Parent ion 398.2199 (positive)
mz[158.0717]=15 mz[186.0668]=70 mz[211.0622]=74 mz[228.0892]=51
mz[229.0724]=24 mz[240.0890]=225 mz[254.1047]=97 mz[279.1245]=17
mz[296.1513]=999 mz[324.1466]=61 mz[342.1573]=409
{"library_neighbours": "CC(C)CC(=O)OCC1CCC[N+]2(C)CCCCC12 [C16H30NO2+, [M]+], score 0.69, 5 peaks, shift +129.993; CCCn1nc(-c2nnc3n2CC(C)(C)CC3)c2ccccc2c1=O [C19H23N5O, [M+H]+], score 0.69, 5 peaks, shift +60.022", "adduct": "[M+H]+", "neutral_mass": "397.2114", "formula": "C21H27N5O3", "fragments": "342.1573 C17H20N5O3+; 324.1466 C17H18N5O2+; 296.1513 C16H18N5O+; 254.1047 C13H12N5O+; 240.0890 C12H10N5O+; 228.0892 C11H10N5O+; 211.0622 C11H7N4O+", "neutral_losses": "C4H8 (butene) to 342.1573", "rdbe": "11", "smiles": "CC(C)CC(Nc1nc2c(cnn2-c2ccccc2)c(=O)[nH]1)C(=O)OC(C)(C)C", "instrument": "Bruker timsTOF Pro 2", "collision_energy": "40 eV", "ccs": "204.4"}
